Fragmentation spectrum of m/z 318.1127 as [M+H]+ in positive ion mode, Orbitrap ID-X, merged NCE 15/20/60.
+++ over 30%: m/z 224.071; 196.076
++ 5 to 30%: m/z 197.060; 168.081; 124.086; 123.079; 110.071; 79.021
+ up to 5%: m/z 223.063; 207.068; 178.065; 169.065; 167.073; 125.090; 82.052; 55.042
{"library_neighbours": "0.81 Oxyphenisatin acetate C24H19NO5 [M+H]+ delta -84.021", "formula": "C20H15NO3", "fragments": "224.071 C14H10NO2+, 223.063 C14H9NO2+, 197.060 C13H9O2+, 196.076 C13H10NO+, 169.065 C12H9O+, 168.081 C12H10N+, 167.073 C12H9N+", "name": "Oxyphenisatin", "smiles": "O=C1Nc2ccccc2C1(c1ccc(O)cc1)c1ccc(O)cc1"}
